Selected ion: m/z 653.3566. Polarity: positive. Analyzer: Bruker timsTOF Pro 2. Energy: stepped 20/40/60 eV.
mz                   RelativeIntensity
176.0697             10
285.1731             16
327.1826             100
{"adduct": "[2M+H]+", "formula": "C18H22N4O2", "fragments": "327.1826 C18H23N4O2+; 285.1731 C16H21N4O+; 176.0697 C10H10NO2+", "smiles": "CC(=O)Nc1cc(C(=O)N2CCC(c3cnn(C)c3)C2)ccc1C"}
